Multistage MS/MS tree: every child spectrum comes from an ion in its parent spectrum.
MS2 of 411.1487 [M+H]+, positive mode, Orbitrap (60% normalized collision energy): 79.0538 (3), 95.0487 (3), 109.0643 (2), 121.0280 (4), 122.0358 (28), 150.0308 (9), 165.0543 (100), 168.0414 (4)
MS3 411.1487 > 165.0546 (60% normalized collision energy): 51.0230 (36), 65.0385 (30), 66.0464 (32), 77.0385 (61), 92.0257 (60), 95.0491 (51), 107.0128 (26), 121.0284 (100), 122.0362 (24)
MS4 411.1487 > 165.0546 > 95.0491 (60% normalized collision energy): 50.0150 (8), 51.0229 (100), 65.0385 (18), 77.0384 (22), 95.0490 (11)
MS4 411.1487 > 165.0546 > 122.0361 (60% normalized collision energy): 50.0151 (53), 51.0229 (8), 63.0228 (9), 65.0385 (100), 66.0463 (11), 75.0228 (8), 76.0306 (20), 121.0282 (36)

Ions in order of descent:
C21H23N4O3S+ -(C12H14N4S)-> C9H9O3+ -(C3H2O2)-> C6H7O+
C21H23N4O3S+ -(C12H14N4S)-> C9H9O3+ -(C2H3O)-> C7H6O2+
formula: C21H22N4O3S
smiles: COc1cccc(C(=O)N2CCN(c3ccc(-c4cccs4)nn3)CC2)c1OC
